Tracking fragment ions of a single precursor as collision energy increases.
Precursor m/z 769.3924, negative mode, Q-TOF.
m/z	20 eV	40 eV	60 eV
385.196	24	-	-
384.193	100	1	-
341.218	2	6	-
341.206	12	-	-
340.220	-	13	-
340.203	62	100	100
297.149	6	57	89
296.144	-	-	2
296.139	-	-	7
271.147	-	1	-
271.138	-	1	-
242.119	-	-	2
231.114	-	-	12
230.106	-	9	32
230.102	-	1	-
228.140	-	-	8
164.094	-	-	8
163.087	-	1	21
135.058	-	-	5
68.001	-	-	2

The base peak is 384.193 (C21H26N3O4-) when the collision energy is low and 340.203 (C20H26N3O2-) when it is high.
Adduct	[2M-H]-
Fragments	384.193 C21H26N3O4-; 340.203 C20H26N3O2-; 163.087 C9H11N2O-
Formula	C21H27N3O4
Smiles	COc1cccc(C(C(=O)O)N2CC3CCCC3(c3nc(C(C)C)no3)C2)c1
